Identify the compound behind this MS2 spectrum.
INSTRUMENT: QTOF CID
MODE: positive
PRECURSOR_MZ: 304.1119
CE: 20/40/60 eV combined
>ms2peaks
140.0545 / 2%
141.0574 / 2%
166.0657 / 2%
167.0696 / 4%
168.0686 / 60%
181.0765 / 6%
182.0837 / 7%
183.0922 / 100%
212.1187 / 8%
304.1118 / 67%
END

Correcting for [M+H]+, the parent compound comes out at 304.1119 - 1.0073 = 303.1046 Da.
45 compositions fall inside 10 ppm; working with C15H17N3O2S (+1.6 ppm; RDBE 9).
Fragment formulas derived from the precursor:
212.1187 C13H14N3+, loss of C2H4O2S
183.0922 C12H11N2+, loss of C3H7NO2S
182.0837 C12H10N2+, loss of C3H8NO2S
181.0765 C12H9N2+, loss of C3H9NO2S
168.0686 C11H8N2+, loss of C4H10NO2S
Observed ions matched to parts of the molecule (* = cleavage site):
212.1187 *CN(*)Cc1cccc(-c2cccnc2N)c1
183.0922 *Cc1cccc(-c2cccnc2N)c1
182.0837 *Cc1cccc(-c2cccnc2N)c1
181.0765 *Cc1cccc(-c2cccnc2N)c1
So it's Nc1ncccc1-c1cccc(CN2CCCS2(=O)=O)c1, which fits C15H17N3O2S.
